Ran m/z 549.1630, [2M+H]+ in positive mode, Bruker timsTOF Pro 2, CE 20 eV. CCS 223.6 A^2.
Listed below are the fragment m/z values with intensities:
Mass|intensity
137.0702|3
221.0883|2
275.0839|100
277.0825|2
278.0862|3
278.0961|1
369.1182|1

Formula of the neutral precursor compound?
C14H14N2O2S
Proposed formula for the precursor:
C28H29N4O4S2+
Q: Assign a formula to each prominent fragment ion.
137.0702 C7H9N2O+
How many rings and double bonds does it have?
9
Connectivity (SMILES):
NC(=O)c1ccc(NC(=O)CCc2ccsc2)cc1
